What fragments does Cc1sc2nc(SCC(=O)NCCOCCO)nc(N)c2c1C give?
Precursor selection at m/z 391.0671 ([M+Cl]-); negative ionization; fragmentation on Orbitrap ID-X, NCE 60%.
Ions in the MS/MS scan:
Mass                RelativeIntensity %
=======================================
219.0703            100
176.0282            36
124.0218            24
72.9747             22
151.0329            19
67.0295             19
224.0312            17
59.0132             11
